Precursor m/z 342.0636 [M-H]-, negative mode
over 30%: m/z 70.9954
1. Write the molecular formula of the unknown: C13H12F3N5OS
2. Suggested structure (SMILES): n1nc(C)c(C(=O)NC2CN(c3cc(C(F)(F)F)ccn3)C2)s1
3. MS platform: Orbitrap ID-X
4. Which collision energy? NCE 30
